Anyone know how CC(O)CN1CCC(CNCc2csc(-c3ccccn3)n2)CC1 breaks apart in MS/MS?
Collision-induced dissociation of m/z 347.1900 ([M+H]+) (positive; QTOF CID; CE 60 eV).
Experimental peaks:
strong (>30%): 156.1391 [C9H18NO+] 98.0970 [C6H12N+]
medium (5-30%): 175.0330 [C9H7N2S+] 105.0451 70.9957
weak (<5%): 138.1291 [C9H16N+] 102.0918 [C5H12NO+] 131.0609
CCS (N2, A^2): 173.8
